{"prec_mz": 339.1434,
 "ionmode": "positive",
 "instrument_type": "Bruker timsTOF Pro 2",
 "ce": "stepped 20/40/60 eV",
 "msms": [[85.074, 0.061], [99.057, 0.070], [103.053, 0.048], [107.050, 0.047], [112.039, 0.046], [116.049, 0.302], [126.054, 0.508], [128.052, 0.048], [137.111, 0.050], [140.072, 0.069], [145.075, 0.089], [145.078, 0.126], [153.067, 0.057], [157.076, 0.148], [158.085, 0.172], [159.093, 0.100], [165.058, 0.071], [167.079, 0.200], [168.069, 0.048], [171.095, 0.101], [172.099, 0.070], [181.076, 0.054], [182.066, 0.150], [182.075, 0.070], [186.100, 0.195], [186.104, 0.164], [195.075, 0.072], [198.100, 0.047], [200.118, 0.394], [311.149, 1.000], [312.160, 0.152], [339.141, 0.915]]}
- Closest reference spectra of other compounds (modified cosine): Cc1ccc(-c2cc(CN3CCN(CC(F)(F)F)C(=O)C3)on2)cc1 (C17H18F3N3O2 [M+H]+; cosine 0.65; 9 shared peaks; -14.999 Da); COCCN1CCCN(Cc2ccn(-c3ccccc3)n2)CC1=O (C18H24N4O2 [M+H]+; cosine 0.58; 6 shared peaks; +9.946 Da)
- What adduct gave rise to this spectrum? [M+H]+
- What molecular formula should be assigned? C16H17F3N4O
- Molecular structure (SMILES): Cc1nc(CN2CCN(CC(F)(F)F)C(=O)C2)nc2ccccc12
